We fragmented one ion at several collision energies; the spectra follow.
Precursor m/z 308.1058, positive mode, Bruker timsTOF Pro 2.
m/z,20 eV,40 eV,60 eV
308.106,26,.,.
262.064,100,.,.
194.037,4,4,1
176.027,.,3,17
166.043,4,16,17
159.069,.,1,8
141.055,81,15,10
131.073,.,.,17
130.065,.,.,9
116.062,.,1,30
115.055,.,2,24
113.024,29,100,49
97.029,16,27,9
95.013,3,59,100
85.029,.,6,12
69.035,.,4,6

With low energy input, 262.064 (C14H13ClNO2+) is the prominent product ion; with high energy input, 95.013 (C5H3O2+) is.
ADDUCT	[M+H]+
FORMULA	C16H18ClNO3
SMILES	CCOC(=O)C1(C(=O)N2CCc3c(Cl)cccc3C2)CC1
NAME	ethyl 1-(5-chloro-1,2,3,4-tetrahydroisoquinoline-2-carbonyl)cyclopropane-1-carboxylate
